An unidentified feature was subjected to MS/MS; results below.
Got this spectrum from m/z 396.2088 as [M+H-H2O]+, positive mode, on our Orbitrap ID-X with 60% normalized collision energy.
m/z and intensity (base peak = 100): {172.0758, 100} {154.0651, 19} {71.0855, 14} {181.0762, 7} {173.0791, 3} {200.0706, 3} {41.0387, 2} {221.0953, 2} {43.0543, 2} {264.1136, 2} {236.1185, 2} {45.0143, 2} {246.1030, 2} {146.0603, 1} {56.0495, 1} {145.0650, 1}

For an [M+H-H2O]+ ion, the uncharged species has mass 396.2088 + 17.0033 = 413.2121 Da.
The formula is C21H28BN3O5 (-0.3 ppm, RDBE 10).
Candidate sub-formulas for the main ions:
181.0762 C12H9N2+, loss of C9H18BNO4
154.0651 C11H8N+, loss of C10H19BN2O4
71.0855 C5H11+, loss of C16H16BN3O4
To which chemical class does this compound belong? Carboxylic acids and derivatives / Amino acids, peptides, and analogues
Taken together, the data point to Delanzomib (C21H28BN3O5; CC(C)CC(NC(=O)C(NC(=O)c1cccc(-c2ccccc2)n1)C(C)O)B(O)O).
